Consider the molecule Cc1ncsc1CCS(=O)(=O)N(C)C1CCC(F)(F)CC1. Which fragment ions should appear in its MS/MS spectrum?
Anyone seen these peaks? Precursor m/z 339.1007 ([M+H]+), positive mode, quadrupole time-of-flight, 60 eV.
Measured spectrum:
30-100%: [126.0376 [C6H8NS+]]
5-30%: [99.0267 / 112.0219 [C5H6NS+]]
0-5%: [99.0142 [C4H5NS+]]
